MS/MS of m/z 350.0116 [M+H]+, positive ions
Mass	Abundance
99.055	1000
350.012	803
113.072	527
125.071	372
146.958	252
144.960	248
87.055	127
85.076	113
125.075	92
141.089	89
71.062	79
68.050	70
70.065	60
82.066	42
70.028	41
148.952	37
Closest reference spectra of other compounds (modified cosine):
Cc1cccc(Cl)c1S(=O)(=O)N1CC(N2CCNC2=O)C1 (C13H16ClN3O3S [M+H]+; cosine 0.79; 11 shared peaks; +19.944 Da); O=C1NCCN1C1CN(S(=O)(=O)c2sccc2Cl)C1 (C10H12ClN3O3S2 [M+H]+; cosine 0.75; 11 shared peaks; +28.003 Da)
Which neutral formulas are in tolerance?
C9H6F6N3O3P (-2.2 ppm), C12H13Cl2N3O3S (-3.3 ppm), C9H7F4NO9 (-3.9 ppm), C7H8Cl2F3N7O2 (-7.3 ppm); 116 CHNOPSFCl formulas within 10 ppm
Predicted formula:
C12H13Cl2N3O3S
Composition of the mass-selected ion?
C12H14Cl2N3O3S+
Which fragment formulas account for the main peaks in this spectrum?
144.960 C6H3Cl2+; 125.071 C6H9N2O+; 113.072 C5H9N2O+; 99.055 C4H7N2O+; 87.055 C3H7N2O+
Can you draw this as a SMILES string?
O=C1NCCN1C1CN(S(=O)(=O)c2cccc(Cl)c2Cl)C1
Instrument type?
Bruker timsTOF Pro 2
CE:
stepped 20/40/60 eV
Collision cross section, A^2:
170.8
